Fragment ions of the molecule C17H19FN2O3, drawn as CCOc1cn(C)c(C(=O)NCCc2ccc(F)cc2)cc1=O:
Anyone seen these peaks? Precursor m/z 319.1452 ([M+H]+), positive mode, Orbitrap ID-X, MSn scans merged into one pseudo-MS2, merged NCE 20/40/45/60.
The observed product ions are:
30-100%: 126.0548 [C6H8NO2+] / 291.1140 [C15H16FN2O3+]
5-30%: 53.0385 / 103.0541 [C8H7+] / 319.1451 [C17H20FN2O3+] / 51.0229 / 80.0493 [C5H6N+] / 77.0385 [C6H5+] / 123.0602 [C8H8F+] / 125.0470 [C6H7NO2+] / 95.0490
0-5%: 111.0314 / 96.0440 [C5H6NO+] / 108.0443 [C6H6NO+] / 128.0341 / 169.0607 [C7H9N2O3+]
